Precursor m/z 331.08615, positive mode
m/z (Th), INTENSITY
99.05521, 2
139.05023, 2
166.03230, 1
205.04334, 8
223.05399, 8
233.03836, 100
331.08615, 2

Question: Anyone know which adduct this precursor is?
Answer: [M+H]+
Question: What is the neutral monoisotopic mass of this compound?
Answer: 330.0787
Question: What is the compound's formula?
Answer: C15H14N4O3S
Question: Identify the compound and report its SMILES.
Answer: Cc1cc(NC(=O)Cn2cnc3sc4c(c3c2=O)CCC4)no1
Question: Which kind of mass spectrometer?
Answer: Orbitrap ID-X
Question: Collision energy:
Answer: 20% (normalized)
